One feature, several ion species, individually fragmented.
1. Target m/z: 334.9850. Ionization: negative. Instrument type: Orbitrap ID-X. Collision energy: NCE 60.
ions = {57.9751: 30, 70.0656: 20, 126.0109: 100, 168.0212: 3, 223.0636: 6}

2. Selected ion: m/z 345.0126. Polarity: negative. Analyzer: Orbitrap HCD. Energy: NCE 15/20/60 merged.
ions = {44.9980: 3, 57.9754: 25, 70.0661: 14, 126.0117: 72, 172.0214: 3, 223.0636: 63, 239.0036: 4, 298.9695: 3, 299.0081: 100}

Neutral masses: 300.0156 from 334.9850 as [M+Cl]-, 300.0144 from 345.0126 as [M+HCOO]-.
Question: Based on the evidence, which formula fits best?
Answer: C12H13ClN2OS2
Question: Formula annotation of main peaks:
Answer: from the [M+HCOO]- precursor, 299.0081 C12H12ClN2OS2-, 239.0036 C10H8ClN2OS-, 126.0117 C6H5ClN-, 57.9754 CNS-
Question: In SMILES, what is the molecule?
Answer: O=C(CCSC1=NCCS1)Nc1ccc(Cl)cc1
